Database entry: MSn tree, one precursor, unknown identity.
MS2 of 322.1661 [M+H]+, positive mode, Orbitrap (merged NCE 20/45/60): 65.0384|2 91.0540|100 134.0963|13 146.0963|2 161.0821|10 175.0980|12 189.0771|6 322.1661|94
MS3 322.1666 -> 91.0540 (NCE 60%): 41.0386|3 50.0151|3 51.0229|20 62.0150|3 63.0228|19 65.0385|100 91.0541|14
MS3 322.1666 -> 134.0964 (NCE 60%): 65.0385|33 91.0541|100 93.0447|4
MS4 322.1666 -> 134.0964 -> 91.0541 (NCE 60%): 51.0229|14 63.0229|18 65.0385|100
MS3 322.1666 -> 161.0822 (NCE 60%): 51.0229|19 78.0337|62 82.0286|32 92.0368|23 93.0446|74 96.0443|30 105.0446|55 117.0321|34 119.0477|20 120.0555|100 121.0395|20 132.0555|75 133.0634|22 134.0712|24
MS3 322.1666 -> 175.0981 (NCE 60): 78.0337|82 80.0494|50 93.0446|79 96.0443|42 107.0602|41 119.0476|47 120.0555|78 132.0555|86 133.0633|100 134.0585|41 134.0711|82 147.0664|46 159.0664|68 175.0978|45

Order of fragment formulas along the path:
C18H20N5O+ -(C11H13N5O)-> C7H7+
C18H20N5O+ -(C9H8N4O)-> C9H12N+ -(C2H5N)-> C7H7+
C18H20N5O+ -(C10H11NO)-> C8H9N4+
C18H20N5O+ -(C9H9NO)-> C9H11N4+
Chemical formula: C18H19N5O
Suggested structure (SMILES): Cn1c(N2CCN(Cc3ccccc3)C(=O)C2)nc2cccnc21
